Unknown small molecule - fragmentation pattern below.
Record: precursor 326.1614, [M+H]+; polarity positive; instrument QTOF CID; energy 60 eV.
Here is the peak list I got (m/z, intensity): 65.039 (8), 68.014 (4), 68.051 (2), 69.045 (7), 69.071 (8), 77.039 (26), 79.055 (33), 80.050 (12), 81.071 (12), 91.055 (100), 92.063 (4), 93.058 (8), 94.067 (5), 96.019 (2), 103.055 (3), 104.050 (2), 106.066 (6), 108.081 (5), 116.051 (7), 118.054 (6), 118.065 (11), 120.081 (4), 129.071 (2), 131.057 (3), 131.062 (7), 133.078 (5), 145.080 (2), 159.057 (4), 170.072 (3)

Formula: C17H19N5O2
Smiles: CCC1(Cn2cc(-c3nc(-c4ccc(C)cc4)no3)nn2)COC1
